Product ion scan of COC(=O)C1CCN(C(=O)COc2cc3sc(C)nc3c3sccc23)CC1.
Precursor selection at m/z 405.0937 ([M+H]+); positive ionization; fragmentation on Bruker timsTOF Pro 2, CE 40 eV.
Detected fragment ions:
m/z 82.0650;0.28, 84.0808;0.09, 112.0761;0.25, 113.0599;0.07, 126.0913;0.05, 142.0867;0.47, 144.1024;0.37, 156.1025;0.26, 190.0317;0.06, 206.0099;0.12, 219.9890;0.38, 220.9966;1.00, 222.9945;0.11, 234.0045;0.87, 236.0014;0.10, 261.9989;0.15, 405.0930;0.06
Ion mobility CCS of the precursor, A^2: 191.9
